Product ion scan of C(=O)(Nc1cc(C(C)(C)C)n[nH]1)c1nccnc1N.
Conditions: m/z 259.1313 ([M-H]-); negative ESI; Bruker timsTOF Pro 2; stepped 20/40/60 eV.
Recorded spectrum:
259.130:100[C12H15N6O-] 164.083:90[C8H10N3O-] 148.051:20[C7H6N3O-] 149.059:17
